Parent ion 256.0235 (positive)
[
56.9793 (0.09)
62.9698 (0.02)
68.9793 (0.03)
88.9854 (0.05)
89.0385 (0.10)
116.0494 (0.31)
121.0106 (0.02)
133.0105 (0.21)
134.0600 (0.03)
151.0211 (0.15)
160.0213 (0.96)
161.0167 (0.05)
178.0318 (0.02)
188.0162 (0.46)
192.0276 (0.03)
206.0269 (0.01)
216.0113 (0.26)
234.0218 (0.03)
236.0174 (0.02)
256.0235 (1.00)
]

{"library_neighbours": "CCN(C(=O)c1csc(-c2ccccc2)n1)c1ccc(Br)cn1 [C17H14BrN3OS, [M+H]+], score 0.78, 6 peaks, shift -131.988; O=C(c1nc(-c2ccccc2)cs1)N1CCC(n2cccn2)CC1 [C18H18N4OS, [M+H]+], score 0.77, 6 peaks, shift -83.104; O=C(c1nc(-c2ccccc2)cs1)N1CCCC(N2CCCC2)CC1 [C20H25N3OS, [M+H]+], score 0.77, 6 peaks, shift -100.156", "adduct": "[M+H]+", "candidate_formulas": "C11H7F2NO2S (-1.3 ppm), C7H6N5O4P (+1.9 ppm), C13H5NO5 (-2.2 ppm); 10 CHNOPSFCl formulas within 5 ppm", "formula": "C11H7F2NO2S", "smiles": "O=C(O)c1sc(-c2ccccc2)nc1C(F)F", "name": "4-(difluoromethyl)-2-phenyl-1,3-thiazole-5-carboxylic acid", "instrument": "Orbitrap ID-X", "collision_energy": "NCE 20/45/60 merged"}
